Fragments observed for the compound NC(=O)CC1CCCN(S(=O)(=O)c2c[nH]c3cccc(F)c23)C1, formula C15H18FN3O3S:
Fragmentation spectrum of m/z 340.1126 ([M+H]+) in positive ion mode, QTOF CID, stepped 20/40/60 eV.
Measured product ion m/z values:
add_peak(108.0810, 0.04) = C7H10N+
add_peak(125.1076, 0.14) = C7H13N2+
add_peak(126.0920, 1.00) = C7H12NO+
add_peak(134.0402, 0.08) = C8H5FN+
add_peak(150.0353, 0.31)
add_peak(198.0021, 0.07) = C8H5FNO2S+
add_peak(259.1248, 0.02)
add_peak(276.1517, 0.04)
add_peak(323.0867, 0.24) = C15H16FN2O3S+
add_peak(340.1128, 0.06) = C15H19FN3O3S+
